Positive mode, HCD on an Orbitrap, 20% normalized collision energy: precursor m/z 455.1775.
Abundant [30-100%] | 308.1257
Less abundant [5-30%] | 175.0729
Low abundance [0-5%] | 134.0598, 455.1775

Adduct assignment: [M+H]+
Possible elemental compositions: C20H22N8O5 (-2.4 ppm), C19H33F2N2O2PS2 (+2.9 ppm), C21H33Cl2FO5 (+2.9 ppm), C13H27F4N6O5P (-3.2 ppm), C24H27F4O2P (+3.8 ppm); 130 CHNOPSFCl formulas within 5 ppm
Top-ranked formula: C20H22N8O5
Formula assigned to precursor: C20H23N8O5+
Annotate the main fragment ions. 308.1257 C15H14N7O+, 175.0729 C7H7N6+
Key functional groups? carboxylic acid; amide; aniline nitrogen; benzene ring; pyrimidine
Predicted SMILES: C(CC(NC(=O)c1ccc(N(C)Cc2cnc3nc(N)nc(N)c3n2)cc1)C(=O)O)C(=O)O
Can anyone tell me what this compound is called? methotrexate
